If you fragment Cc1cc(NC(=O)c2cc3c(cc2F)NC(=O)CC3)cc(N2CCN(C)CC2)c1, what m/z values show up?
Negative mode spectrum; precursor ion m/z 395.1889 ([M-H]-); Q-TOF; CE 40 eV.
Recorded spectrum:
(144.045 4) | (162.036 6) | (163.042 4) | (163.050 3) | (164.052 90) | (347.152 4) | (395.190 100)
